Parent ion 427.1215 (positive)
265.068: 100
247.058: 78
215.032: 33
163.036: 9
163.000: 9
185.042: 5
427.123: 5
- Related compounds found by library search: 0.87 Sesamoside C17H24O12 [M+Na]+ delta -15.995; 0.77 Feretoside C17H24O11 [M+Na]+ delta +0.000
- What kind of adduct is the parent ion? [M+Na]+
- Computed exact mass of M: 404.1319
- Elemental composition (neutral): C17H24O11
- What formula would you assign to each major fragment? 265.068 C11H14NaO6+; 247.058 C11H12NaO5+; 215.032 C10H8NaO4+; 163.036 C7H8NaO3+; 163.000 C6H4NaO4+
- Name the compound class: Lipids and lipid-like molecules > Prenol lipids > Terpene glycosides
- Which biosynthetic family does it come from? Terpenoids / Monoterpenoids
- Name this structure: Hastatoside
- In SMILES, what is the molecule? COC(=O)C1=COC(OC2OC(CO)C(O)C(O)C2O)C2C(C)CC(=O)C12O
- Isolated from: Verbena officinalis, Penstemon secundiflorus and others
- Which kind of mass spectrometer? Orbitrap ID-X
- CE: NCE 45
